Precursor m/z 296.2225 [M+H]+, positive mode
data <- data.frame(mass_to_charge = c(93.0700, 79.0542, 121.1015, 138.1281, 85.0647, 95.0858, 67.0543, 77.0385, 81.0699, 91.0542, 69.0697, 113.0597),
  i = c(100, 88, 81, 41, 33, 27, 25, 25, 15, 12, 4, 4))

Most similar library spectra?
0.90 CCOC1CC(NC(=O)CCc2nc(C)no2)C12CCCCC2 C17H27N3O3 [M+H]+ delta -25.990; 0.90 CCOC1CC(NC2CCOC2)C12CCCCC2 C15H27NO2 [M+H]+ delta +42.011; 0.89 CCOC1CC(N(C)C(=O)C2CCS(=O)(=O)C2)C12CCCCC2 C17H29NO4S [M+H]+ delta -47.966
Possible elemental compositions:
C17H29NO3 (+1.6 ppm), C15H26FN5 (-6.8 ppm), C10H26FN7O2 (+6.8 ppm), C15H28F3NO (+9.9 ppm); 9 CHNOPSFCl formulas within 10 ppm
Suggest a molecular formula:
C17H29NO3
Give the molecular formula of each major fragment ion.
138.1281 C9H16N+, 121.1015 C9H13+, 93.0700 C7H9+, 85.0647 C5H9O+, 79.0542 C6H7+
Double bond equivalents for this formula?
4
Best-matching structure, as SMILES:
CCOC1CC(NC(=O)C2CCOCC2)C12CCCCC2
Instrument:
Bruker timsTOF Pro 2
Energy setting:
40 eV
CCS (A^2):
177.1
